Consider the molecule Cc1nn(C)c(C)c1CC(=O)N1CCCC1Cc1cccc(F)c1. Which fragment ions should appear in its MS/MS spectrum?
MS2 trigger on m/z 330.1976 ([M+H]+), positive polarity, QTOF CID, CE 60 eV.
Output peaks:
s (>30%) | 123.0923
m (5-30%) | 82.0660, 109.0454, 109.0770
w (<5%) | 151.0872, 135.0611
Ion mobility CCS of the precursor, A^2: 174.1
